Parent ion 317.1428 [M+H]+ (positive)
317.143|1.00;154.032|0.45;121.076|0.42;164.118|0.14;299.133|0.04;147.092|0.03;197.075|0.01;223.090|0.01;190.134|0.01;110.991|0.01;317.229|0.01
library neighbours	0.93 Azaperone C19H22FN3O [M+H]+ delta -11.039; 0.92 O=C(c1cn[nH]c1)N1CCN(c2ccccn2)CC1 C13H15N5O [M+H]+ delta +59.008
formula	C16H20N4OS
fragments	299.133 C16H19N4S+, 164.118 C9H14N3+, 154.032 C7H8NOS+, 121.076 C7H9N2+
smiles	O=C(NCCN1CCN(c2ccccn2)CC1)c1cccs1
instrument	Orbitrap ID-X
collision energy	NCE 20%
